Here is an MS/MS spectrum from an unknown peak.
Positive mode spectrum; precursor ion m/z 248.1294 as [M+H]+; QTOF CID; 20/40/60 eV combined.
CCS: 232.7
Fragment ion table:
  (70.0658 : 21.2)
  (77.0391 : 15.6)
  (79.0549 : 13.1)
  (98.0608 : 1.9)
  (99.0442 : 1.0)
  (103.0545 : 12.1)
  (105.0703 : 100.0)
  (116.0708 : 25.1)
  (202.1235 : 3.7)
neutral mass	247.1208
fragments	116.0708 C5H10NO2+, 105.0703 C8H9+, 70.0658 C4H8N+
formula	C14H17NO3
groups	carboxylic acid, amide, benzene ring
name	1-[2-(4-methylphenyl)acetamido]cyclobutane-1-carboxylic acid
smiles	Cc1ccc(CC(=O)NC2(C(=O)O)CCC2)cc1
